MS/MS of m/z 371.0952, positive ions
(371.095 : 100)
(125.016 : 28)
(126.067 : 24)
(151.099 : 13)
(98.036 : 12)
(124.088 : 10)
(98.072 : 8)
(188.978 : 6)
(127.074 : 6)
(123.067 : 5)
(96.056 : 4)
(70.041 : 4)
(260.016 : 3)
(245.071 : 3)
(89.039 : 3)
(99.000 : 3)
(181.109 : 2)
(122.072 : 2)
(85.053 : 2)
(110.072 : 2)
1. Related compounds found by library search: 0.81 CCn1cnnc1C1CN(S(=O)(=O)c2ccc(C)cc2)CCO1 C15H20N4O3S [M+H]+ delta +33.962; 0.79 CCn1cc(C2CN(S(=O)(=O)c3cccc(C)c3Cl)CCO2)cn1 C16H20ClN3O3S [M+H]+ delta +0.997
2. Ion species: [M+H]+
3. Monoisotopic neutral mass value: 370.0866
4. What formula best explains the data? C15H19ClN4O3S
5. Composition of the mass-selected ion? C15H20ClN4O3S+
6. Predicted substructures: sulfonamide; benzene ring; morpholine; aryl chloride
7. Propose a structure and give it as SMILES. CCn1cnnc1C1CN(S(=O)(=O)c2c(C)cccc2Cl)CCO1
8. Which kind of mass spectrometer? Bruker timsTOF Pro 2
9. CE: 20/40/60 eV combined
10. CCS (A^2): 175.3
